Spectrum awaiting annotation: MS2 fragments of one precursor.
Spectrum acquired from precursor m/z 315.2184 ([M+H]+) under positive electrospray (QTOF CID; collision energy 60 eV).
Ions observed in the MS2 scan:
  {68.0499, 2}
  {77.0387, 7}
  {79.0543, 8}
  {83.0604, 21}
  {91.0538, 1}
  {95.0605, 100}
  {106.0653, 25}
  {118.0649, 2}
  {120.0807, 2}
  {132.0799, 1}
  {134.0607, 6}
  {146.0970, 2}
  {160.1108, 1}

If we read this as [M+H]+, the neutral should be 315.2184 - 1.0073 = 314.2111 Da.
Formula: C18H26N4O, +1.5 ppm, RDBE 8 (one of 13 candidates at 10 ppm).
Peak-by-peak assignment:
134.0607 C8H8NO+, loss of C10H19N3
106.0653 C7H8N+, loss of C11H19N3O
95.0605 C5H7N2+, loss of C13H20N2O
83.0604 C4H7N2+, loss of C14H20N2O
77.0387 C6H5+, loss of C12H22N4O; phenyl
Fragment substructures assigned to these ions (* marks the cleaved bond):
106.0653 *Nc1cccc(*)c1C
95.0605 *Cc1cnn(C)c1
83.0604 *c1cnn(C)c1
All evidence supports C18H26N4O with the connectivity Cc1c(NC(C)C(C)C)cccc1C(=O)NCc1cnn(C)c1.
